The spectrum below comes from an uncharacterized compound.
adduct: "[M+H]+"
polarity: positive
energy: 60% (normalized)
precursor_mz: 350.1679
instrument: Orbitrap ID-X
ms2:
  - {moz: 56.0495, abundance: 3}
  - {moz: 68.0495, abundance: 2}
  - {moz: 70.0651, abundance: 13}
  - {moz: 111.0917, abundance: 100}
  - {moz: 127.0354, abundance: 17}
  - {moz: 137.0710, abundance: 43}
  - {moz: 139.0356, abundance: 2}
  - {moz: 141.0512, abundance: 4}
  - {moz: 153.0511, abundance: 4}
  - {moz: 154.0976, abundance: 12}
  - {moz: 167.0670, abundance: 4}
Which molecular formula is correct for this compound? C18H21F2N3O2
Chemical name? N-[4-(2,4-difluorophenyl)oxan-4-yl]-1,3,5-trimethyl-1H-pyrazole-4-carboxamide
Structure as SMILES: Cc1nn(C)c(C)c1C(=O)NC1(c2ccc(F)cc2F)CCOCC1
